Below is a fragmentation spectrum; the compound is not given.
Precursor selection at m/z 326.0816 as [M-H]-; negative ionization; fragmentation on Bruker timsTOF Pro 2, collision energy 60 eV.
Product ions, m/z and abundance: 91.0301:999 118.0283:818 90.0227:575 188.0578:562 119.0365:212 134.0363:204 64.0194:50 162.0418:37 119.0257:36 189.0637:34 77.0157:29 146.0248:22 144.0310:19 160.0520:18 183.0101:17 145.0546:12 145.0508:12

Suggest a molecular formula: C16H14ClN5O. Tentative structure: O=C(NC1CC(c2ccc(Cl)cc2)C1)c1cnc2[nH]nnc2c1.
